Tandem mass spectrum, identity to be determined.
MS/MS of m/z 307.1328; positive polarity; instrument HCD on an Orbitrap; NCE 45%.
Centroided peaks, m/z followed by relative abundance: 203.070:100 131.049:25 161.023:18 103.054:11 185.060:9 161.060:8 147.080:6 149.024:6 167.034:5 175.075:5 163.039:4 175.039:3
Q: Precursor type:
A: [M+H]+
Q: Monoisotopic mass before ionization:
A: 306.1256
Q: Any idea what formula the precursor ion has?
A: C20H19O3+
Q: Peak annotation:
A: 203.070 C12H11O3+; 185.060 C12H9O2+; 161.023 C9H5O3+; 131.049 C9H7O+; 103.054 C8H7+
Q: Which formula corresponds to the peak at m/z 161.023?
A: C9H5O3+
Q: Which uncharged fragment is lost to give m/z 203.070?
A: C8H8
Q: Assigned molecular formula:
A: C20H18O3
Q: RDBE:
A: 12
Q: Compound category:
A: Chalcones and dihydrochalcones
Q: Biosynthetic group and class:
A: Shikimates and Phenylpropanoids > Flavonoids
Q: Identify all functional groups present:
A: ketone, phenol, benzene ring
Q: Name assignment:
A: lonchocarpin
Q: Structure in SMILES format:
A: c1cc(C(=O)C=Cc2ccccc2)c(O)c2c1OC(C)(C)C=C2
Q: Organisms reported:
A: Pongamia pinnata, Lonchocarpus sericeus and 2 more
